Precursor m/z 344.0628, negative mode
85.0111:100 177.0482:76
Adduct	[M-H]-
Formula	C17H16ClN3OS
Smiles	Clc1ccccc1CNC(=O)c1sc(-n2cccc2)nc1CC
Instrument	Orbitrap ID-X
Collision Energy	NCE 30%
